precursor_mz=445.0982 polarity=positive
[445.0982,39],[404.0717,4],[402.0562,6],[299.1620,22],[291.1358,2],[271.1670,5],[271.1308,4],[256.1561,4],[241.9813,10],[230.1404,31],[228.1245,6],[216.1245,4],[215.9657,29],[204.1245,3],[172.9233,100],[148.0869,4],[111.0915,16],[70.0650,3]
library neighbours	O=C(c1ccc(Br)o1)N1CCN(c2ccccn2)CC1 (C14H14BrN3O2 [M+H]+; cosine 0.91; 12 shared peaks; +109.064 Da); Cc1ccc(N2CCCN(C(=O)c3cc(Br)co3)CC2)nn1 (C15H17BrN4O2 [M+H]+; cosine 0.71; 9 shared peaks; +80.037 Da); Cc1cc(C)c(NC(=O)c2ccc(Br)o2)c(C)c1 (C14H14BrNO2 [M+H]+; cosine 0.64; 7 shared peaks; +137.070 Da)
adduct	[M+H]+
neutral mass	444.0909
formula	C19H21BrN6O2
precursor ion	C19H22BrN6O2+
fragments	299.1620 C15H19N6O+, 230.1404 C12H16N5+, 215.9657 C7H7BrNO2+, 172.9233 C5H2BrO2+, 111.0915 C6H11N2+
smiles	Cc1nn(-c2ccc(N3CCN(C(=O)c4ccc(Br)o4)CC3)nn2)c(C)c1C
instrument	Orbitrap ID-X
collision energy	45% (normalized)
